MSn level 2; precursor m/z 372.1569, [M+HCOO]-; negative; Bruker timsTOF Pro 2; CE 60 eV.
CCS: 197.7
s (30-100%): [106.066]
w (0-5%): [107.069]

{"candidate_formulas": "C9H23FN7O3P (+0.9 ppm), C18H21N3O3 (+1.2 ppm), C15H25ClF3NO (+3.1 ppm), C15H28ClF2NS (-3.7 ppm); 37 CHNOPSFCl formulas within 10 ppm", "formula": "C18H21N3O3", "smiles": "Cc1cccc(NC(=O)NC2CCN(C(=O)c3ccco3)CC2)c1"}
